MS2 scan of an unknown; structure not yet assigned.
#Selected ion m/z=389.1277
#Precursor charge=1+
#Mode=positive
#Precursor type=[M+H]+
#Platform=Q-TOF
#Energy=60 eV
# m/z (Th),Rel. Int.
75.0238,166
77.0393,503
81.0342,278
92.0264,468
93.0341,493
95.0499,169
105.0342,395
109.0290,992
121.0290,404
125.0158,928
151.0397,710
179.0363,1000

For [M+H]+ the neutral molecule weighs 389.1277 - 1.0073 = 388.1204.
Neutral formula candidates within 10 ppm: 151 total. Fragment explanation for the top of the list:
C18H20N4O4S -0.3 ppm, 100%
C16H14F2N8O2 -0.9 ppm, 100%
C20H21ClN2O4 +3.7 ppm, 100%
No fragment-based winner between C20H21ClN2O4 and C18H20N4O4S; C20H21ClN2O4 is assigned (+3.7 ppm, RDBE 11).
Annotated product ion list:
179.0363 C9H8ClN2+, loss of C11H14O4
151.0397 C8H7O3+, loss of C12H15ClN2O
125.0158 C7H6Cl+, loss of C13H16N2O4; chlorobenzyl
93.0341 C6H5O+, loss of C14H17ClN2O3
77.0393 C6H5+, loss of C14H17ClN2O4; phenyl
Product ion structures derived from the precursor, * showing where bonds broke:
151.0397 *c1cccc(OCC(=O)O)c1
125.0158 *Cc1cccc(Cl)c1
93.0341 *Oc1cccc(*)c1
Taken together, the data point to O=C(O)COc1cccc(C(=O)N2CCN(Cc3cccc(Cl)c3)CC2)c1 (C20H21ClN2O4).
